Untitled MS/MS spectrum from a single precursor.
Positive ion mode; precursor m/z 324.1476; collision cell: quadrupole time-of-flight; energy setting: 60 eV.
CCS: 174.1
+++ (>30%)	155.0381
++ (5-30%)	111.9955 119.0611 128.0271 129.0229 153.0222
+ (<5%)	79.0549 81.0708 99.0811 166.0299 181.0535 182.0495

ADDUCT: [M+H]+
FORMULA: C16H22ClN3O2
GROUPS: amide; aniline nitrogen; pyridine; piperazine; aryl chloride
SMILES: CC1OCCCC1C(=O)N1CCN(c2ncccc2Cl)CC1
